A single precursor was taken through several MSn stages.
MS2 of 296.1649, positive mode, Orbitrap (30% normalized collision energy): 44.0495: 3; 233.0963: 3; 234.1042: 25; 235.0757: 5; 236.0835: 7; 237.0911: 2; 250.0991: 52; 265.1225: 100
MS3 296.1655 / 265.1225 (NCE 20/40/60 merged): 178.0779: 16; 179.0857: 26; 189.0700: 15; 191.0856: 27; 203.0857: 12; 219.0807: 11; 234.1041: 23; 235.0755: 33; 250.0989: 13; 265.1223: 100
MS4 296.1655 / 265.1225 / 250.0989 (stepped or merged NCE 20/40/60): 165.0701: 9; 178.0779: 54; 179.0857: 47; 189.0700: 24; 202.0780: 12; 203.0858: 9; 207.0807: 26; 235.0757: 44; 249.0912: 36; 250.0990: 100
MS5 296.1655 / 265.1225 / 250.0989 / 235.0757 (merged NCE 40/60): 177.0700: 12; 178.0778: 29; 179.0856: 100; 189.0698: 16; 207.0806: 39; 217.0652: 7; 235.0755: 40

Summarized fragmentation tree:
C19H22NO2+, minus CH5N gives C18H17O2+, minus CH3 gives C17H14O2+, minus CH3 gives C16H11O2+
Q: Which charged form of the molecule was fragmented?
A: [M+H]+
Q: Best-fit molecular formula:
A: C19H21NO2
Q: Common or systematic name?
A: Nuciferine
Q: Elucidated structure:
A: c12cc(OC)c(OC)c3c1C(Cc1ccccc1-3)N(C)CC2
